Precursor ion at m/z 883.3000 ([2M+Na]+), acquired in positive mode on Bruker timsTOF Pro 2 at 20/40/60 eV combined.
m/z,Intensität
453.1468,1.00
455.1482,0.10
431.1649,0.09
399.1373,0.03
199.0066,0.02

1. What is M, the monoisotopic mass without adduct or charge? 430.1562
2. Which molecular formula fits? C22H26N2O5S
3. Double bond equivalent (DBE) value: 11
4. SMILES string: S(=O)(=O)(c1ccccc1C(=O)OC)N1CCC(C(=O)Nc2cc(C)ccc2C)CC1
